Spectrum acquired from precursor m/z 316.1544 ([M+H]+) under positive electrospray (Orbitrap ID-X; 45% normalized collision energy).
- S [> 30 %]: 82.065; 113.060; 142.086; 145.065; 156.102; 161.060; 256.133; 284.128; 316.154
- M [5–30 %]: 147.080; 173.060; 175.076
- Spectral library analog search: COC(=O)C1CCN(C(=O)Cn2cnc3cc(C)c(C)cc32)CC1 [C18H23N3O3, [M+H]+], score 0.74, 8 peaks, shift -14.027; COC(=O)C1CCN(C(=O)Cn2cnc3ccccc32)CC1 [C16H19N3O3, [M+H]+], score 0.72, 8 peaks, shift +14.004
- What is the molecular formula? C18H21NO4
- Exercise: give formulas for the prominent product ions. 284.128 C17H18NO3+; 256.133 C16H18NO2+; 161.060 C10H9O2+; 145.065 C10H9O+; 82.065 C5H8N+
- Which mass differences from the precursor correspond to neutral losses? CH4O (methanol) to 284.128
- Ontology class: Coumarins and derivatives
- Canonical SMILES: COC(=O)C1CCN(Cc2cc(=O)oc3cc(C)ccc23)CC1
